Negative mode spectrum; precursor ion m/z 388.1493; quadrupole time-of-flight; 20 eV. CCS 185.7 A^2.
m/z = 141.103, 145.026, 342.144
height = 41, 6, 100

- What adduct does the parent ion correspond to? [M+HCOO]-
- State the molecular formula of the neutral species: C16H20F3N3O2
- Sum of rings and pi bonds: 7
- Tentative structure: CC(=O)N1CCCN(C(=O)NCCc2cc(F)c(F)c(F)c2)CC1
